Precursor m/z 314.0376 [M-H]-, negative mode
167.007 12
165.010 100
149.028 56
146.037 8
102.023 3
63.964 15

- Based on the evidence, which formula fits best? C12H14ClN3O3S
- Report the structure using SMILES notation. COCC1(S(=O)(=O)Nc2ccc(Cl)c3cn[nH]c23)CC1
- Instrument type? Bruker timsTOF Pro 2
- Collision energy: 40 eV
- CCS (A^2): 164.9
